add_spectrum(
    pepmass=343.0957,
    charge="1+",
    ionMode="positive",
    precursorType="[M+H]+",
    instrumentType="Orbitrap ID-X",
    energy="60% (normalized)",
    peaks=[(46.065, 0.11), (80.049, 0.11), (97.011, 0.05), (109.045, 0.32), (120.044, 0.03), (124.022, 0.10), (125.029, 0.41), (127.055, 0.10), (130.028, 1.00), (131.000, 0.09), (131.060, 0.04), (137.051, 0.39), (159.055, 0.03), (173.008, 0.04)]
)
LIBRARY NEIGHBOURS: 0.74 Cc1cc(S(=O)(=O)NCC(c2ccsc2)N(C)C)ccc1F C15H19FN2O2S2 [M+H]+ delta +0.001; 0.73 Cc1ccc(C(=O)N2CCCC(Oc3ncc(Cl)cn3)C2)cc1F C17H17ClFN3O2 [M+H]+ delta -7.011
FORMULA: C17H15ClN4O2
SMILES: N#Cc1cccc(C(=O)N2CCC(Oc3ncc(Cl)cn3)CC2)c1
